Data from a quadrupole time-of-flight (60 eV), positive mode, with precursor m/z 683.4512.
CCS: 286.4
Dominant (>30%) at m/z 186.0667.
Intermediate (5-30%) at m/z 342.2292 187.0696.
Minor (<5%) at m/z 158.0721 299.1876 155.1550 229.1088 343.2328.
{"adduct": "[2M+H]+", "formula": "C19H27N5O", "fragments": "342.2292 C19H28N5O+, 186.0667 C10H8N3O+", "groups": "amide; tertiary amine; benzene ring; piperazine", "smiles": "CC(C)CCN1CCN(C(=O)c2ccc(-c3ncn(C)n3)cc2)CC1"}
